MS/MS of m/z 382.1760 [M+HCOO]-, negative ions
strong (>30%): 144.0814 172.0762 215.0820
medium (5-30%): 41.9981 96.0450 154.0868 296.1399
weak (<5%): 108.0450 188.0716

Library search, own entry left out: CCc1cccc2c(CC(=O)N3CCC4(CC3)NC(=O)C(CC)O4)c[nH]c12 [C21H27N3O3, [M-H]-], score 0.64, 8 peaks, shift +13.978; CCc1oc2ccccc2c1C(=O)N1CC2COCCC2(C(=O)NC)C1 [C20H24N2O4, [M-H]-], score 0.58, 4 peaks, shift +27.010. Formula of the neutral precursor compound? C20H23N3O2. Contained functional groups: amide, nitrile, benzene ring. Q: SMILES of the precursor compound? C1CCCC1(C#N)C(=O)N(C)CCCc1cc(-c2ccccc2)no1. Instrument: Orbitrap ID-X. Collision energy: NCE 45%.
